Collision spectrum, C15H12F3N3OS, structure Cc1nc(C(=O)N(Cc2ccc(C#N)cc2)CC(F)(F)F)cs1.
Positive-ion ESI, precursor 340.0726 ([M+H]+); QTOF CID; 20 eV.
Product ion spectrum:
#m/z	rel. int.	ion
89.0398	25
116.0505	1000
126.0015	674	C5H4NOS+
215.0645	105
340.0738	199	C15H13F3N3OS+
